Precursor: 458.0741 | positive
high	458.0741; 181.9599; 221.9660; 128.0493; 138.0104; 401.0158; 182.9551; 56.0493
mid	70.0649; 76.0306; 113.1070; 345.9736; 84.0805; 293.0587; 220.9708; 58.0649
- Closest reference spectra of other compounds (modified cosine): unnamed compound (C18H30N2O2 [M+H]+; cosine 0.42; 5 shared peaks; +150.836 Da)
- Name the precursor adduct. [M+H]+
- Composition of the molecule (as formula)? C21H21BrClN5
- Peak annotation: 401.0158 C18H15BrClN4+, 345.9736 C15H10BrClN3+, 293.0587 C16H10ClN4+, 113.1070 C6H13N2+, 84.0805 C5H10N+, 76.0306 C6H4+, 70.0649 C4H8N+, 56.0493 C3H6N+
- Propose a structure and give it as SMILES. CC1CN(c2nc(-c3ccc(Cl)cc3)nnc2-c2ccc(Br)cc2)CC(C)N1
- Structure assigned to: 6-(4-bromophenyl)-3-(4-chlorophenyl)-5-(3,5-dimethyl-1-piperazinyl)-1,2,4-triazine
- MS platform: Orbitrap ID-X, MSn scans merged into one pseudo-MS2
- Collision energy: merged NCE 20/40/45/60
